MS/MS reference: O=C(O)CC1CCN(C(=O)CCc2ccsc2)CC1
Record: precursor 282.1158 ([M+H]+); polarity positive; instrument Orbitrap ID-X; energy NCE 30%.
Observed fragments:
82.065:60 97.010:113 111.026:109 126.091:128 144.102:999 282.116:37
